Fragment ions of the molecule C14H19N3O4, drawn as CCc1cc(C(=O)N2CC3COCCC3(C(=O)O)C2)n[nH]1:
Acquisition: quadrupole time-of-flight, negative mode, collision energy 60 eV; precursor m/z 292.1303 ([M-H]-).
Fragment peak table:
High (>30%): [95.0611]
Mid (5-30%): [67.0287, 78.0325, 80.0371, 116.0500, 120.0199, 120.0578, 124.0775, 138.0681, 170.0820, 200.1158]
CCS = 171.1
